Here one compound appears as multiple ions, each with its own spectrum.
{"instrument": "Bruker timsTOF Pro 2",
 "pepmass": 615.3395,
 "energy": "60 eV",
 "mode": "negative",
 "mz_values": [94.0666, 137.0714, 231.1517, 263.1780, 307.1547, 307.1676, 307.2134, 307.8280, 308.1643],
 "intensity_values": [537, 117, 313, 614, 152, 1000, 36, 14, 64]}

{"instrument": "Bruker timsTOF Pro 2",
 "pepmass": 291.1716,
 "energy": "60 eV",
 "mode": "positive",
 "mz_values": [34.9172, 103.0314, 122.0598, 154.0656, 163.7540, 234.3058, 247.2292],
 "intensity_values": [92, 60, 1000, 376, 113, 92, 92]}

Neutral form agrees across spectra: 308.1734 from 615.3395 as [2M-H]-; 308.1749 from 291.1716 as [M+H-H2O]+.
{"formula": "C16H24N2O4", "fragments": "from the [M+H-H2O]+ precursor, 122.0598 C7H8NO+; 103.0314 C6H3N2+", "name": "2-[(1,5-dimethyl-1H-pyrrol-2-yl)formamido]-2-(3-methoxycyclohexyl)acetic acid", "smiles": "COC1CCCC(C(NC(=O)c2ccc(C)n2C)C(=O)O)C1"}
